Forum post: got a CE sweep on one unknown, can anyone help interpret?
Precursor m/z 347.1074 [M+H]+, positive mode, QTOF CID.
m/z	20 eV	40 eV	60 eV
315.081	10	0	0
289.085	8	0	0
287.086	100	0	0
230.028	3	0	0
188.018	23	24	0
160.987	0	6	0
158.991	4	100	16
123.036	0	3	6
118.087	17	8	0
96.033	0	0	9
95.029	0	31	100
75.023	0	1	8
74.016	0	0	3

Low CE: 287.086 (C12H16FN2O3S+) most intense. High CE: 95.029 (C6H4F+) most intense.
Fragments: 287.086 C12H16FN2O3S+; 188.018 C7H7FNO2S+; 158.991 C6H4FO2S+; 118.087 C5H12NO2+; 95.029 C6H4F+
Formula: C14H19FN2O5S
Smiles: COC(=O)C(C)(C)NC(=O)CCNS(=O)(=O)c1ccc(F)cc1
